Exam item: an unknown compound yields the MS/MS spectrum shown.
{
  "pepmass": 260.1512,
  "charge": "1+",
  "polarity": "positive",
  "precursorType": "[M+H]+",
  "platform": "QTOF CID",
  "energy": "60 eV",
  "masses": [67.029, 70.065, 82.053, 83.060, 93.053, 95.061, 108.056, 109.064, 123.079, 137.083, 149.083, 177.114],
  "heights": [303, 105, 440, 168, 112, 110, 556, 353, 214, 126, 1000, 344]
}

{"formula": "C13H17N5O", "smiles": "Cc1cc(N2CCCC2c2cc(C)on2)nc(N)n1", "name": "4-methyl-6-[2-(5-methyl-1,2-oxazol-3-yl)pyrrolidin-1-yl]pyrimidin-2-amine"}
